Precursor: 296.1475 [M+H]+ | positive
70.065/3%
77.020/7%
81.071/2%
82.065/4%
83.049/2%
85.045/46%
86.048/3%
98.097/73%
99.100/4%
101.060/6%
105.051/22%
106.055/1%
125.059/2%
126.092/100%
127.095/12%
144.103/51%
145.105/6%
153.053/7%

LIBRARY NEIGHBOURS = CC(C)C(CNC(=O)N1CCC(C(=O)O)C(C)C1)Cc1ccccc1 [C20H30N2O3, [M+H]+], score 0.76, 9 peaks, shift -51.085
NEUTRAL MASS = 295.1395
FORMULA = C13H20F3NO3
PRECURSOR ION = C13H21F3NO3+
SMILES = CC1C(C(=O)O)CCCN1C(=O)CC(C)(C)C(F)(F)F
INSTRUMENT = Bruker timsTOF Pro 2
COLLISION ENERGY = 40 eV
CCS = 156.7
